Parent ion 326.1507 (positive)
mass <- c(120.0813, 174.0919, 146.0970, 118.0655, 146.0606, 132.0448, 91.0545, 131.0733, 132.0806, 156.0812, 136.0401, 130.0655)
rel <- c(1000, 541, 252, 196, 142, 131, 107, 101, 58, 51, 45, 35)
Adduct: [M+H]+
Formula: C18H19N3O3
Fragments: 174.0919 C11H12NO+; 146.0970 C10H12N+; 146.0606 C9H8NO+; 132.0448 C8H6NO+; 131.0733 C9H9N+; 120.0813 C8H10N+; 118.0655 C8H8N+; 91.0545 C7H7+
Rdbe: 11
Smiles: N(C(=O)c1cc(C2CC2)on1)C1CCN(c2ccc(C)cc2)C1=O
Instrument: Bruker timsTOF Pro 2
Collision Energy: 40 eV
Ccs: 182.8
